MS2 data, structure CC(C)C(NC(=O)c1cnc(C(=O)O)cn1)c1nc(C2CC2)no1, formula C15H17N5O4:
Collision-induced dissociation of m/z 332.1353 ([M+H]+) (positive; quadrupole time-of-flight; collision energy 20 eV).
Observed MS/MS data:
<5%:
122.097
5-30%:
332.136 [C15H18N5O4+]	178.098 [C9H12N3O+]	288.146 [C14H18N5O2+]	165.103 [C9H13N2O+]	204.078 [C10H10N3O2+]
>30%:
222.088 [C10H12N3O3+]
